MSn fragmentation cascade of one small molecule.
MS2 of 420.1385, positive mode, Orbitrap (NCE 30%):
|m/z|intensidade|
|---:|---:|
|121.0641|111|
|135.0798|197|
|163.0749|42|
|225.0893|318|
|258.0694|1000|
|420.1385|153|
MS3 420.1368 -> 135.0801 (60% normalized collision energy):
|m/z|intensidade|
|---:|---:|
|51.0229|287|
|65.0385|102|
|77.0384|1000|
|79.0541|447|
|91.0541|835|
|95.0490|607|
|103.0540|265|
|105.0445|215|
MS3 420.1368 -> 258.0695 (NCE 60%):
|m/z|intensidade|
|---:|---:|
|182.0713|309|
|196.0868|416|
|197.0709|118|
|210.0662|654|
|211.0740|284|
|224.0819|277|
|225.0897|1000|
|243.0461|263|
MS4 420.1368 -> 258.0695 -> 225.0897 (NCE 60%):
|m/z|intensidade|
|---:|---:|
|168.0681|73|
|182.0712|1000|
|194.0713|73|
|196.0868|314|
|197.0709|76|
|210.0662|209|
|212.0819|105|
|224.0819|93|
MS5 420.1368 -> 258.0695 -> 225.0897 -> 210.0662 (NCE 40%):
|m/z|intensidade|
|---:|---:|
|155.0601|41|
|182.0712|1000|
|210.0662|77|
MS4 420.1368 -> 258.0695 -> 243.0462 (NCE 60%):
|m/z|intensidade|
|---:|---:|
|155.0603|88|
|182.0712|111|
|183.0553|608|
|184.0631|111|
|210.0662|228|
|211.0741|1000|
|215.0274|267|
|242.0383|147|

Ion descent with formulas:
C23H22N3O3S+ -(C14H11N3O2S)-> C9H11O+
C23H22N3O3S+ -(C10H10O2)-> C13H12N3OS+ -(HS)-> C13H11N3O+ -(CH3)-> C12H8N3O+
C23H22N3O3S+ -(C10H10O2)-> C13H12N3OS+ -(CH3)-> C12H9N3OS+
Adduct: [M+H]+
Formula: C23H21N3O3S
Smiles: COc1cccc(CCC(=O)Nc2ccc3c(c2)Sc2ncccc2C(=O)N3C)c1
